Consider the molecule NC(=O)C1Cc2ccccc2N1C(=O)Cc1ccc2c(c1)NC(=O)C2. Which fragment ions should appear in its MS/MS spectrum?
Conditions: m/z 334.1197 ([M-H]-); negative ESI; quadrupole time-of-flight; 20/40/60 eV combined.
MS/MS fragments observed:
strong (>30%): 172.040
medium (5-30%): 161.072 144.045 116.050
weak (<5%): 171.033 146.060 334.120
